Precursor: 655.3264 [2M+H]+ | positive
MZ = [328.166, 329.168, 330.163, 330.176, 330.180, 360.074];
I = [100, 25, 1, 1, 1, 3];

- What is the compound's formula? C18H21N3O3
- Which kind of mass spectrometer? Bruker timsTOF Pro 2
- CE: 20 eV
- Collision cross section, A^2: 253.3
